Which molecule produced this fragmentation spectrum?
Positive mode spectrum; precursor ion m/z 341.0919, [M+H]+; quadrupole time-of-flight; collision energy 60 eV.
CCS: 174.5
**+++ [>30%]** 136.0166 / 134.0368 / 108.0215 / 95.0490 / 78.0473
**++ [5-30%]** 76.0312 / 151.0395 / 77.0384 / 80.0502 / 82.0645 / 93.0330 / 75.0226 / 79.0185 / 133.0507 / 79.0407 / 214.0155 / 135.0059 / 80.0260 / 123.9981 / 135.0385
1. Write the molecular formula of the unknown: C13H16N4O5S
2. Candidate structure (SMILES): CCn1cc(CNS(=O)(=O)c2ccc(OC)c(C(=O)O)c2)nn1
